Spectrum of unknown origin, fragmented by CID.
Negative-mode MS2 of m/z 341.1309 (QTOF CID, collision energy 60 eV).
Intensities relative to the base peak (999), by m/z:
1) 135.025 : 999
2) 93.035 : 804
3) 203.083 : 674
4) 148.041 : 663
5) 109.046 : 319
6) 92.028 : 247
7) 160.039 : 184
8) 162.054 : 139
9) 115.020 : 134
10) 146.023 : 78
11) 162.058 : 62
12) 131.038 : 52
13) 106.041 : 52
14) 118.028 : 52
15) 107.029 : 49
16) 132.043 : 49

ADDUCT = [M-H]-
FORMULA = C19H19FN2O3
SMILES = O=C(Cc1ccccc1F)N1CCN(C(=O)c2cccc(O)c2)CC1
